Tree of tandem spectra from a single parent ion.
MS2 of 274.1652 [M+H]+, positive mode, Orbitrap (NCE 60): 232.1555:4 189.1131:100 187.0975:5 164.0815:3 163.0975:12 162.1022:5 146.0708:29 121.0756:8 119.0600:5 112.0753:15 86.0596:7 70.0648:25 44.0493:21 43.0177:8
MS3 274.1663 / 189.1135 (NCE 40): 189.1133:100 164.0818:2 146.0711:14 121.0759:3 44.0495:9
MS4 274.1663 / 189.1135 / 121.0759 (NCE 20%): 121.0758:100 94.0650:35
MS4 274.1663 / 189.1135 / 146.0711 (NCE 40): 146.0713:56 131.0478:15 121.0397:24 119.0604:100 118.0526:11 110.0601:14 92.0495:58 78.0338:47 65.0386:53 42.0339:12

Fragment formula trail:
C14H20N5O+, minus C4H7NO gives C10H13N4+, minus C2H5N gives C8H8N3+
1. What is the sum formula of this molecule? C14H19N5O
2. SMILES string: CC(=O)N1CCN(c2ncnc3[nH]c(C)c(C)c23)CC1
